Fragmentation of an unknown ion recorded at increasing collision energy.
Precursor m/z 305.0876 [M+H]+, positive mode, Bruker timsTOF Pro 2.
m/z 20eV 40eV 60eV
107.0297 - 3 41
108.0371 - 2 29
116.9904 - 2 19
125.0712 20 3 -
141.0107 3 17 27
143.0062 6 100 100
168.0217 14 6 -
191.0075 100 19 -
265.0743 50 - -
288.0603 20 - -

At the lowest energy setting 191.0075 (C8H6ClF2O+) is the base peak; at the highest, 143.0062 (C7H5ClF+) is.
Note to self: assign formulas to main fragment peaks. 288.0603 C13H13ClF2NO2+; 265.0743 C13H14ClN2O2+; 191.0075 C8H6ClF2O+; 143.0062 C7H5ClF+; 141.0107 C7H6ClO+; 125.0712 C6H9N2O+. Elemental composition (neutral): C13H15ClF2N2O2. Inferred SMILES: O=C1CCC(NCc2cc(Cl)ccc2OC(F)F)CN1.
